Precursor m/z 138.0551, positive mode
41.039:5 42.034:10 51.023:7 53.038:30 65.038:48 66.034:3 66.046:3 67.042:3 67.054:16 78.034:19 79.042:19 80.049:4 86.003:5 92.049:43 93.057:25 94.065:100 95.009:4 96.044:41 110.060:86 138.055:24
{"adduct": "[M]+", "formula": "C7H8NO2+", "fragments": "110.060 C6H8NO+; 96.044 C5H6NO+; 94.065 C6H8N+; 93.057 C6H7N+; 92.049 C6H6N+", "class": "Organoheterocyclic compounds > Pyridines and derivatives > Pyridinecarboxylic acids and derivatives", "np_class": "Alkaloids / Nicotinic acid alkaloids / Pyridine alkaloids", "groups": "carboxylic acid; pyridine", "smiles": "C[n+]1cccc(C(=O)O)c1", "name": "Trigonelline", "reported_from": "Coffea arabica, Schumanniophyton magnificum and others", "instrument": "Orbitrap ID-X", "collision_energy": "NCE 60%"}
